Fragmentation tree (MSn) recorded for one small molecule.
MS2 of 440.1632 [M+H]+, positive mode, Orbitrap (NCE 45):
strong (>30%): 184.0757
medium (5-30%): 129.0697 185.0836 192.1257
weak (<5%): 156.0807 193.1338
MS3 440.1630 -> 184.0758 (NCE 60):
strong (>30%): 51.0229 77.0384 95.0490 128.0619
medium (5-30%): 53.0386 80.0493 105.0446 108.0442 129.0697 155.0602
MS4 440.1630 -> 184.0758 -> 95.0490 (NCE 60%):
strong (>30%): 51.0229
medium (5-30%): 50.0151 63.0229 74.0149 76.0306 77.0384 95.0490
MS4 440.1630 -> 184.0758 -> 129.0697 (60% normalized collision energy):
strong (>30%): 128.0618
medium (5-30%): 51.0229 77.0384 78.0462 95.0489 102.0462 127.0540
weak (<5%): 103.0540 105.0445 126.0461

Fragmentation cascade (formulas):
C23H26N3O4S+ -(C11H16N2O3S)-> C12H10NO+ -(C6H3N)-> C6H7O+
C23H26N3O4S+ -(C11H16N2O3S)-> C12H10NO+ -(C2HNO)-> C10H9+
Formula: C23H25N3O4S
Smiles: CC(C)N1CCCn2cc(S(=O)(=O)Nc3ccc(Oc4ccccc4)cc3)cc2C1=O
Name: 1-OXO-N-(4-PHENOXYPHENYL)-2-(PROPAN-2-YL)-1H,2H,3H,4H,5H-PYRROLO[1,2-A][1,4]DIAZEPINE-8-SULFONAMIDE
